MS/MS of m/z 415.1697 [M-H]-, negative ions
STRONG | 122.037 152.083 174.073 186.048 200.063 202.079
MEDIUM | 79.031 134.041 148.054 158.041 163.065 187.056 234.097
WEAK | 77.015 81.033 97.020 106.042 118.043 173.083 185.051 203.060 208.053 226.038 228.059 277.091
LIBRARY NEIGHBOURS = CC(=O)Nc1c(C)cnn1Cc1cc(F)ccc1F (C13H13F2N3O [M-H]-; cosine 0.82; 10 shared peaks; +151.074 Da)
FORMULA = C20H22F2N6O2
RDBE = 12
SMILES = Cc1cnn(Cc2cc(F)ccc2F)c1NC(=O)Cn1nc2n(c1=O)CCCCC2
INSTRUMENT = Bruker timsTOF Pro 2
COLLISION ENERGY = 60 eV
CCS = 202.1
